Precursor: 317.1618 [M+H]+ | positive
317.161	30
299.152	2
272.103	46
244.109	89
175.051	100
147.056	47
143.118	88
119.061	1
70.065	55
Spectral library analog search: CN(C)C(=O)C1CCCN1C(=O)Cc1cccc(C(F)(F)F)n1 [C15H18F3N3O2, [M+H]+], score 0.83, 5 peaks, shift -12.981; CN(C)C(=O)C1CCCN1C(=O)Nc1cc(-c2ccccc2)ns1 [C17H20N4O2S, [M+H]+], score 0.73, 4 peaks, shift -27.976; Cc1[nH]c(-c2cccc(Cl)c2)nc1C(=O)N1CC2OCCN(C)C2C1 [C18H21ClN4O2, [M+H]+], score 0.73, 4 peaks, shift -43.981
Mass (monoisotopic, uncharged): 316.1535
Which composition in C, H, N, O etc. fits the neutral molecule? C16H20N4O3
What's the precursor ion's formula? C16H21N4O3+
Do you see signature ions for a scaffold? 70.065 = pyrrolinium (proline/pyrrolidine immonium)
What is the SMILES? n1(CC(=O)N2CCCC2C(=O)N(C)C)c(=O)[nH]c2ccccc21
Which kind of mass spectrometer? Bruker timsTOF Pro 2
Which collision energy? 20 eV
